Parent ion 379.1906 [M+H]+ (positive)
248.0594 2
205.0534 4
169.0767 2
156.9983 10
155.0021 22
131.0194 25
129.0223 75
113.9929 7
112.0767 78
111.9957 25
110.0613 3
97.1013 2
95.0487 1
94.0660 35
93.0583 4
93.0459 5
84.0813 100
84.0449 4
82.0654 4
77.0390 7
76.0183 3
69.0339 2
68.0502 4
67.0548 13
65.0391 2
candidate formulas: C19H27ClN4O2 (+2.8 ppm), C17H28F6S (+4.6 ppm), C18H28F2O6 (-5.5 ppm); 77 CHNOPSFCl formulas within 10 ppm
formula: C19H27ClN4O2
diagnostic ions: 84.0813 = tetrahydropyridinium (piperidine type)
smiles: CC1CCC(NC(=O)N2CCC(C(=O)Nc3ccc(Cl)cn3)CC2)CC1
instrument: Bruker timsTOF Pro 2
collision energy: 60 eV
ccs: 190.4
